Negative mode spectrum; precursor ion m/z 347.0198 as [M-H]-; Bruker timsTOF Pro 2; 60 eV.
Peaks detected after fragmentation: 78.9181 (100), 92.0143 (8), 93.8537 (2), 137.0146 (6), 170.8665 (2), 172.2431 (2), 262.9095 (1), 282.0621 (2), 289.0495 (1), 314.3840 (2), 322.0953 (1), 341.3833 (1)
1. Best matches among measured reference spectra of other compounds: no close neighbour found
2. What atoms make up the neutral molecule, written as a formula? C16H14BrFN2O
3. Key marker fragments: 78.9181 = bromide
4. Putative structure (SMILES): O=C(Nc1ccncc1F)C1(c2ccc(Br)cc2)CCC1
